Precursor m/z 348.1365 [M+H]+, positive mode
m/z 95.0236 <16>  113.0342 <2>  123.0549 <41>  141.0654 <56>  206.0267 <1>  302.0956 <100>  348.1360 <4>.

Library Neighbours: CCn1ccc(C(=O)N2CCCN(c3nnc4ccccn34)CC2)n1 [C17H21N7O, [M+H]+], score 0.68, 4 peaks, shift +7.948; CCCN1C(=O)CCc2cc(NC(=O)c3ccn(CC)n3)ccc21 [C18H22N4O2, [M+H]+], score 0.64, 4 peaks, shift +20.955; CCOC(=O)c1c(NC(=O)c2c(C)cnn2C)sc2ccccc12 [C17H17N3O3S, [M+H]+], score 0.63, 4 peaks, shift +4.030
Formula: C17H21N3O3S
Smiles: O(CC)C(=O)c1c(NC(=O)c2ccn(CC)n2)sc2c1CCCC2
Instrument: Orbitrap ID-X
Collision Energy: merged NCE 15/20/60
